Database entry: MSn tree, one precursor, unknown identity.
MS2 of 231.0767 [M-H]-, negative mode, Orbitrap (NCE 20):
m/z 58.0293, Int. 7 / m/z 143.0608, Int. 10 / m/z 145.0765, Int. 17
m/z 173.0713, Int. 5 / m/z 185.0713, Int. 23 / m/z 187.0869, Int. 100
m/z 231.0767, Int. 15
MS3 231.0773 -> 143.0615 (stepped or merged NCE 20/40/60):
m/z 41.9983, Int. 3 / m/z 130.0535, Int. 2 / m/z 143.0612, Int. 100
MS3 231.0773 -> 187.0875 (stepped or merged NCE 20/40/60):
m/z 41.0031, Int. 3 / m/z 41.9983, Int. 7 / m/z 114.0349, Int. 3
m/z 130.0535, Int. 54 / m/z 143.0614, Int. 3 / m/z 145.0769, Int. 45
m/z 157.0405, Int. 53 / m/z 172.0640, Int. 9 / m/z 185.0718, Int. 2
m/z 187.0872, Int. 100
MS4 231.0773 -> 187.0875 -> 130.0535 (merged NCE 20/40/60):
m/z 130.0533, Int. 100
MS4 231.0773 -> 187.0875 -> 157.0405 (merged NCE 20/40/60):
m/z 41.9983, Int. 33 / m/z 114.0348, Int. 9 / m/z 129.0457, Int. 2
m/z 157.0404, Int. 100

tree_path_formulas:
C12H11N2O3- -(C3H4O3)-> C9H7N2-
C12H11N2O3- -(CO2)-> C11H11N2O- -(C3H5O)-> C8H6N2-
C12H11N2O3- -(CO2)-> C11H11N2O- -(C2H6)-> C9H5N2O-
What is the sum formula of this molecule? C12H12N2O3. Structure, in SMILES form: CC(=O)Nc1cccc2c1ccn2CC(=O)O.
